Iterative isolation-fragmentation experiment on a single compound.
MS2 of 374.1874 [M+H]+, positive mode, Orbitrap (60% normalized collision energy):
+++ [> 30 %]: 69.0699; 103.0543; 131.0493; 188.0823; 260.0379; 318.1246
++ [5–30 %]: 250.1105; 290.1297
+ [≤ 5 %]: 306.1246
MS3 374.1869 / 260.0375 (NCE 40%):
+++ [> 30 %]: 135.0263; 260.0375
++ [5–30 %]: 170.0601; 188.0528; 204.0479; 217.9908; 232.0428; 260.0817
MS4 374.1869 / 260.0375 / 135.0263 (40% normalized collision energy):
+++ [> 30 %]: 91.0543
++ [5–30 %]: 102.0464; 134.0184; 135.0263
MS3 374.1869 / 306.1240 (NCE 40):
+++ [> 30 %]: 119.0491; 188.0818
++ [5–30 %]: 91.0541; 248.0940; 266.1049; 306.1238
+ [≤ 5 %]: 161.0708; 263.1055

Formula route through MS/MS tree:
C23H24N3O2+, minus C5H8 gives C18H16N3O2+
FORMULA	C23H23N3O2
SMILES	COc1ccc(-n2nc(-c3ccc4c(c3)CCC(C)(C)O4)cc2CC#N)cc1
